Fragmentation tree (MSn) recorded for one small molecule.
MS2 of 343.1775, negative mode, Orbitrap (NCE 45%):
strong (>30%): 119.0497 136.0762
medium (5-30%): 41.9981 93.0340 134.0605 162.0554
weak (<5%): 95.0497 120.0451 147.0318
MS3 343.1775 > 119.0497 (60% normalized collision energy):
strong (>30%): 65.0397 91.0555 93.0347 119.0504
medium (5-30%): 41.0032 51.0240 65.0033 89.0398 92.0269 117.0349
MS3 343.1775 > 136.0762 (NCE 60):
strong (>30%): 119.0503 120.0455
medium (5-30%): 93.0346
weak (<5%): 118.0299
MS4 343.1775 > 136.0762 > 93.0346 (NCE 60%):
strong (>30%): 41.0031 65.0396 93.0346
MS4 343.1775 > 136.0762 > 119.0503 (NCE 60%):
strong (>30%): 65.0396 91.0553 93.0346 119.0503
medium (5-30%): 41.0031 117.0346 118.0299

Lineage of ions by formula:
C18H23N4O3- -(C10H16N4O2)-> C8H7O-
C18H23N4O3- -(C10H13N3O2)-> C8H10NO- -(C2H5N)-> C6H5O-
C18H23N4O3- -(C10H13N3O2)-> C8H10NO- -(H3N)-> C8H7O-
{"adduct": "[M-H]-", "formula": "C18H24N4O3", "smiles": "Cc1c(C2OCCC2NC(=O)NC(C)c2cccc(O)c2)cnn1C"}
